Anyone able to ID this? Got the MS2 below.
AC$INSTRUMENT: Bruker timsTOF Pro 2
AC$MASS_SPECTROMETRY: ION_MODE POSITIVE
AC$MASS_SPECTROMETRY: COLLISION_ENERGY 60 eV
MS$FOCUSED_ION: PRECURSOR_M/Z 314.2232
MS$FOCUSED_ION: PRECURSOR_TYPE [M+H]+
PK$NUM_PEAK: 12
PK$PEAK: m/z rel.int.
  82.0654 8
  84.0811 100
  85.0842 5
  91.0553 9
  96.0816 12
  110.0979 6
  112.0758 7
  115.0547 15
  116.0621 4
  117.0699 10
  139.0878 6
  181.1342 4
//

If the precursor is [M+H]+, then M = 314.2232 - 1.0073 = 313.2159 Da.
Candidate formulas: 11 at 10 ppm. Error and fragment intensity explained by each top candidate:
C19H27N3O +1.6 ppm, 97%
C16H28FN3O2 -2.0 ppm, 84%
C17H32NO2P -3.6 ppm, 84%
C12H24FN9 +6.6 ppm, 86%
C16H31N3OS -9.1 ppm, 82%
The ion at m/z 139.0878 discriminates the candidates: C19H27N3O gives C7H11N2O+, while C12H24FN9 offers no subformula.
C19H27N3O was retained as the molecular formula: +1.6 ppm, RDBE 8, best fragment agreement.
Main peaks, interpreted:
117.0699 C9H9+, loss of C10H19N3O
115.0547 C9H7+, loss of C10H21N3O
112.0758 C6H10NO+, loss of C13H18N2
96.0816 C6H10N+, loss of C13H18N2O
91.0553 C7H7+, loss of C12H21N3O; benzyl/tropylium
84.0811 C5H10N+, loss of C14H18N2O; tetrahydropyridinium (piperidine type)
82.0654 C5H8N+, loss of C14H20N2O
Structure: O=C(NC1CC1c1ccccc1)N1CCCC(N2CCCC2)C1 (C19H27N3O).
